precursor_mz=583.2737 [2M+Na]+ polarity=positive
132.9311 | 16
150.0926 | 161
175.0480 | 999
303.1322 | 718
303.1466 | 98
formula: C14H20N2O4
fragments: 303.1322 C14H20N2NaO4+, 175.0480 C7H8N2NaO2+
rdbe: 6
smiles: COc1ccnc(C(=O)NC(C)(CC(=O)O)C(C)C)c1
name: 3-[(4-methoxypyridin-2-yl)formamido]-3,4-dimethylpentanoic acid
instrument: Bruker timsTOF Pro 2
collision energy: 60 eV
ccs: 238.6
